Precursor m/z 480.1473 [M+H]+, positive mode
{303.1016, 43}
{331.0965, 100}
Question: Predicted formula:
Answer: C26H25NO6S
Question: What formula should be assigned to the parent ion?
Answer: C26H26NO6S+
Question: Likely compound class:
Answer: Benzofurans
Question: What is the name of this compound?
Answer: EiM07-29218
Question: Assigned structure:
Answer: CSCCC(NC(=O)Cc1c(C)c2cc3c(-c4ccc(C)cc4)coc3cc2oc1=O)C(=O)O
Question: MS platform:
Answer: Orbitrap ID-X
Question: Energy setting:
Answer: NCE 20%
